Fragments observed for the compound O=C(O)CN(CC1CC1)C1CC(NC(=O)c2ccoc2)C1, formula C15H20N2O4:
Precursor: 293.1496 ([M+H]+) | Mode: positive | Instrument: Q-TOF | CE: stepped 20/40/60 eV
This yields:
strong (>30%): 95.013 [C5H3O2+] 164.072 [C9H10NO2+]
medium (5-30%): 128.071 [C6H10NO2+] 239.103 [C11H15N2O4+] 293.149 [C15H21N2O4+]
weak (<5%): 130.087 [C6H12NO2+]
CCS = 171.9
